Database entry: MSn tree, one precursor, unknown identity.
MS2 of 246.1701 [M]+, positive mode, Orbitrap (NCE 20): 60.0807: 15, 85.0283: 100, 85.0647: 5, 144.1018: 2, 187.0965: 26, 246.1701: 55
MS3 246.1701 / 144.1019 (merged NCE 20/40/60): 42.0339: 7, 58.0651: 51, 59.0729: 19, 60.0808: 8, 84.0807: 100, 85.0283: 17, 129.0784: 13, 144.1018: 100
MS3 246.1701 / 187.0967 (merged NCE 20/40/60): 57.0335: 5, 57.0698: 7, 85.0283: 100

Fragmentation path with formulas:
C12H24NO4+, minus C5H10O2 gives C7H14NO2+
C12H24NO4+, minus C3H9N gives C9H15O4+
Proposed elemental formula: C12H24NO4+. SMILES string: CCCCC(=O)OC(CC(=O)O)C[N+](C)(C)C. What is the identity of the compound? Valerylcarnitine.
